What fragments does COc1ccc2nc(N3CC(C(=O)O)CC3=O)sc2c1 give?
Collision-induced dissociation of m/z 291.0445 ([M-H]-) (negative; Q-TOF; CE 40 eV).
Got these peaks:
99.009 = 16 C4H3O3-; 135.986 = 7; 162.997 = 22 C7H3N2OS-; 164.005 = 100 C7H4N2OS-; 179.028 = 26 C8H7N2OS-; 190.992 = 55 C8H3N2O2S-; 232.031 = 7 C11H8N2O2S-
Ion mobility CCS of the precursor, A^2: 172.7
